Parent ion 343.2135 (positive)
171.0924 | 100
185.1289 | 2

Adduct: [M+H]+
Neutral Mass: 342.2056
Candidate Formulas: C14H29F3N4S (-0.8 ppm), C19H26N4O2 (+1.9 ppm), C17H25F3N4 (+9.0 ppm); 35 CHNOPSFCl formulas within 10 ppm
Formula: C19H26N4O2
Fragments: 171.0924 C11H11N2+
Groups: amide; methoxy; tertiary amine; benzene ring; pyrrolidine; pyrazole
Smiles: CNC(=O)C1(COC)CCCN1Cc1cn(-c2ccccc2)nc1C
Name: 2-(methoxymethyl)-N-methyl-1-[(3-methyl-1-phenyl-1H-pyrazol-4-yl)methyl]pyrrolidine-2-carboxamide
Instrument: Bruker timsTOF Pro 2
Collision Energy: 20 eV
Ccs: 188.7
